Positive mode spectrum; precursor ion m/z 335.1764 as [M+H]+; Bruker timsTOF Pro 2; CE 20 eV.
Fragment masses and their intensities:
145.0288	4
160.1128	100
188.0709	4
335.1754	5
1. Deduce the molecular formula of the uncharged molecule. C21H22N2O2
2. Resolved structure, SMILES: CN(Cc1ccccc1N1CCCC1)C(=O)c1cc2ccccc2o1
